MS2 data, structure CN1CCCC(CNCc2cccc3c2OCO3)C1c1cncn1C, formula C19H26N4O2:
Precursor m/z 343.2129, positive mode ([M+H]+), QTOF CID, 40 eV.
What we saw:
[83.061,10] [C4H7N2+] / [84.082,4] [C5H10N+] / [95.061,6] [C5H7N2+] / [97.077,4] [C5H9N2+] / [98.097,43] [C6H12N+] / [108.081,3] [C7H10N+] / [109.077,3] [C6H9N2+] / [110.097,20] [C7H12N+] / [121.077,3] [C7H9N2+] / [122.097,5] [C8H12N+] / [135.045,53] [C8H7O2+] / [135.093,4] [C8H11N2+] / [137.108,2] [C8H13N2+] / [149.108,48] [C9H13N2+] / [164.072,3] [C9H10NO2+] / [180.151,100] [C10H18N3+]
